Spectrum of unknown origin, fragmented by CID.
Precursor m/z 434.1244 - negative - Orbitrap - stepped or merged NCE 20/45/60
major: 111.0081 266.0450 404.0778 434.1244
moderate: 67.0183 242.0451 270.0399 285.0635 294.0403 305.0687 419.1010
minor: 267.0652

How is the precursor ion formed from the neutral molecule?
[M-H]-
Neutral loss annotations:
CH3 (a methyl radical) to 419.1010
Molecular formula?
C24H21NO7
Which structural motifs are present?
amide; methoxy; benzene ring; furan
Compound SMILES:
COc1cc(-c2c(NC(=O)c3ccco3)oc3c(C)cccc3c2=O)cc(OC)c1OC
